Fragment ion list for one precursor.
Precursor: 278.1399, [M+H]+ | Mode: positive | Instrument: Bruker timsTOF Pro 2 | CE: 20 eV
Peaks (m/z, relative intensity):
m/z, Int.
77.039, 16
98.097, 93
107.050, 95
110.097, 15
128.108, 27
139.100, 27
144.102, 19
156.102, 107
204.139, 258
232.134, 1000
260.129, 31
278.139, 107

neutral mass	277.1314
precursor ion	C15H20NO4+
formula	C15H19NO4
groups	carboxylic acid, amide, benzene ring, piperidine
smiles	CC1CCCN(C(=O)COc2ccccc2)C1C(=O)O
